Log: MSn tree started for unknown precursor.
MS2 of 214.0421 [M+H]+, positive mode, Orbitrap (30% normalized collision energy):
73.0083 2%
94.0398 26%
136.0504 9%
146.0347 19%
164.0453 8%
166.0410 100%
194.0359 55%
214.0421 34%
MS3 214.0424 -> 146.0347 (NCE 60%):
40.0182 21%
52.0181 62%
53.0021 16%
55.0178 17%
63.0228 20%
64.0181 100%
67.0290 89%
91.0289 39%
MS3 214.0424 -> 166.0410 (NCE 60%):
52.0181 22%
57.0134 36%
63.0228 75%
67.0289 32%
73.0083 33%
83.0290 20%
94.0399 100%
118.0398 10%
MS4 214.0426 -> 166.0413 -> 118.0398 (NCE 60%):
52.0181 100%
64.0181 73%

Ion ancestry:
C8H6F2N3O2+ -(CH2F2O)-> C7H4N3O+
C8H6F2N3O2+ -(CHFO)-> C7H5FN3O+ -(CHFO)-> C6H4N3+
Candidate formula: C8H5F2N3O2. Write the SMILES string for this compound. O=C(O)c1cnc2ccnn2c1C(F)F.
